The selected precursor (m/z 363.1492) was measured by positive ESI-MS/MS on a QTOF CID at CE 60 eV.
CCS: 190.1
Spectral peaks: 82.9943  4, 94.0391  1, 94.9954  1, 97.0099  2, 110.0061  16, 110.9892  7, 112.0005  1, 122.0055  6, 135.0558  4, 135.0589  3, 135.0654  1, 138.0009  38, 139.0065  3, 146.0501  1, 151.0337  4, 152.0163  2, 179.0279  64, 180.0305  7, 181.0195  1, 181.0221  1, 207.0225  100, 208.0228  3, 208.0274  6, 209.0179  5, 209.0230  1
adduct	[M+H]+
formula	C17H22N4O3S
smiles	Cc1c(C(=O)N2CCN(C(=O)C(C)C)CC2)sc2ncn(C)c(=O)c12
